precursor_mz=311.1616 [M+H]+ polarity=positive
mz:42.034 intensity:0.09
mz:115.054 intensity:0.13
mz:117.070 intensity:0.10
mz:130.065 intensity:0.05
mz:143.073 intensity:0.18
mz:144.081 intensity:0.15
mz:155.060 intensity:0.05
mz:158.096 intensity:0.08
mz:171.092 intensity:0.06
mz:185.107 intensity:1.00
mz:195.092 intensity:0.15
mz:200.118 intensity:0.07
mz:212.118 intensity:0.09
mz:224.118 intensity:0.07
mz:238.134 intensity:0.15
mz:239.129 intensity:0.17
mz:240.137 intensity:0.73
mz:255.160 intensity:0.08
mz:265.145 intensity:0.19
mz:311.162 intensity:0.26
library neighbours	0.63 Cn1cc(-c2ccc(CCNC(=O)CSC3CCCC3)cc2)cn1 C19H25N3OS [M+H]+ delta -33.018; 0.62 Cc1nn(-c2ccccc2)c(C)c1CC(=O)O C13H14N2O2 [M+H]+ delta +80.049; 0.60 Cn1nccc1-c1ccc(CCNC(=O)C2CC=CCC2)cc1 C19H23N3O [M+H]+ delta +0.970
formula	C16H18N6O
fragments	212.118 C13H14N3+, 185.107 C12H13N2+, 42.034 C2H4N+
smiles	Cn1cc(-c2ccc(CCNC(=O)c3cn(C)nn3)cc2)cn1
instrument	Orbitrap ID-X, MSn scans merged into one pseudo-MS2
collision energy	NCE 15/20/40/60 merged
